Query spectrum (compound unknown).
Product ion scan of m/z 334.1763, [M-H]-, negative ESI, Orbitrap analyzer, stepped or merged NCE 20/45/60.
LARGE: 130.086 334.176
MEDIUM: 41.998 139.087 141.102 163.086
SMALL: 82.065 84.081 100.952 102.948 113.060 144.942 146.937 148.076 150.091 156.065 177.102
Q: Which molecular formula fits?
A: C17H25N3O4
Q: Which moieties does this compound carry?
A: carboxylic acid; amide
Q: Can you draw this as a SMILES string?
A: CC(C)CC(NC(=O)Cn1nc2c(cc1=O)CCCCC2)C(=O)O
